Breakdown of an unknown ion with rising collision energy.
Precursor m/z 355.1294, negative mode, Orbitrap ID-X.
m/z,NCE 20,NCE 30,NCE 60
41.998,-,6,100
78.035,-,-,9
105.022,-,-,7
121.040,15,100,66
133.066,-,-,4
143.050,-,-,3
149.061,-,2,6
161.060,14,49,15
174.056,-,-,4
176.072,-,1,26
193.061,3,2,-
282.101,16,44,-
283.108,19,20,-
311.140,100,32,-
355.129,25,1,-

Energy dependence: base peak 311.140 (C18H19N2O3-) at low CE -> 41.998 (CNO-) at high CE.
1. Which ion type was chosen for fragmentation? [M-H]-
2. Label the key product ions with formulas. 311.140 C18H19N2O3-, 283.108 C16H15N2O3-, 282.101 C16H14N2O3-, 176.072 C10H10NO2-, 161.060 C10H9O2-, 121.040 C6H5N2O-, 41.998 CNO-
3. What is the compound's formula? C19H20N2O5
4. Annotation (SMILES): C(=O)(NCc1cc2c(cc1OCC)CC(C)O2)c1cccc(C(=O)O)n1
